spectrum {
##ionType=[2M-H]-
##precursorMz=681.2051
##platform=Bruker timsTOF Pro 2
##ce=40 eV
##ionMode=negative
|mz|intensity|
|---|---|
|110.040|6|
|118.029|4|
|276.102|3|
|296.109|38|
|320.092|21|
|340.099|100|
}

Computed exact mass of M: 341.1063. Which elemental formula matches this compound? C19H16FNO4. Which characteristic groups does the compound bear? carboxylic acid; amide; benzene ring; aryl fluoride. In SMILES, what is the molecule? O=C(O)c1ccc(F)c(NC(=O)C2CC23CCOc2ccccc23)c1.
